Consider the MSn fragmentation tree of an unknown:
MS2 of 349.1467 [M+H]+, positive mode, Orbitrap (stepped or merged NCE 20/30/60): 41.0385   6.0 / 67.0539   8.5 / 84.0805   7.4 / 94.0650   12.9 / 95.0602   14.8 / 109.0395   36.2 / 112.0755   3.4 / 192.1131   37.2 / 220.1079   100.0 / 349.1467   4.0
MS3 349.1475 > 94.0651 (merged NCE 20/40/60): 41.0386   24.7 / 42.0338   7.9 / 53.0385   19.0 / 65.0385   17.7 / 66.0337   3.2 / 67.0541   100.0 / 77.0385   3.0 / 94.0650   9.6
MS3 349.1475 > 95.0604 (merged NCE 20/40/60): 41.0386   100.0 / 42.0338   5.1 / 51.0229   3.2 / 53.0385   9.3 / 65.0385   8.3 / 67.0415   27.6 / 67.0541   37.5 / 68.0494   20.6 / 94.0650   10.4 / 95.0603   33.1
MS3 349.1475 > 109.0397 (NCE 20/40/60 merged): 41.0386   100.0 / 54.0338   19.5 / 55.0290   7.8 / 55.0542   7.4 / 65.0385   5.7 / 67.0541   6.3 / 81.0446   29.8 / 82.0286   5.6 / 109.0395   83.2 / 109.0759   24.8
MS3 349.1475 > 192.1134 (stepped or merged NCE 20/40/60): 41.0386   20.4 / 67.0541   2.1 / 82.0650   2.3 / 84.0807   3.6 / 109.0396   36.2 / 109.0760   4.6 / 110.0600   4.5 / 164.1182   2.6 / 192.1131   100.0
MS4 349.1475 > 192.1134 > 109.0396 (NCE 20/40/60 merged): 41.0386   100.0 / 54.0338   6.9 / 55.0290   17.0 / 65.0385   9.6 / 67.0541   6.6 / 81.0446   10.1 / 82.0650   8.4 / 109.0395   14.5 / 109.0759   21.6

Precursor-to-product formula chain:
C17H19F2N4O2+ -(C11H11F2N3O2)-> C6H8N+
C17H19F2N4O2+ -(C12H12F2N2O2)-> C5H7N2+
C17H19F2N4O2+ -(C12H14F2N2O)-> C5H5N2O+
C17H19F2N4O2+ -(C7H5F2NO)-> C10H14N3O+ -(C5H9N)-> C5H5N2O+
FORMULA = C17H18F2N4O2
SMILES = O=C(Nc1cc(F)ccc1F)N1CCCC(c2nc(C3CC3)no2)C1
